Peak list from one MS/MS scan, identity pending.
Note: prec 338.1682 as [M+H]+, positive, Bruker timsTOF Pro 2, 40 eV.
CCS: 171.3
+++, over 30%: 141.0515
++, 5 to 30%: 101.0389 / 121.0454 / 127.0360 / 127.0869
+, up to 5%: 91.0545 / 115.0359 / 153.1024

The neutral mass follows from [M+H]+ as 338.1682 - 1.0073 = 337.1609 Da.
Elemental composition C17H21F2N3O2 (+2.2 ppm, RDBE 8), picked from 36 formulas within 10 ppm.
Working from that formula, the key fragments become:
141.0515 C8H7F2+, loss of C9H15N3O2
127.0869 C6H11N2O+, loss of C11H11F2NO
127.0360 C7H5F2+, loss of C10H17N3O2
101.0389 C8H5+, loss of C9H17F2N3O2
Candidate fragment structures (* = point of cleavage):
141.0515 *CCc1cccc(F)c1F
127.0869 *c1nc(C(C)(C)C)no1
127.0360 *Cc1cccc(F)c1F
Candidate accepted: CC(NC(=O)CCc1cccc(F)c1F)c1nc(C(C)(C)C)no1, C17H21F2N3O2.
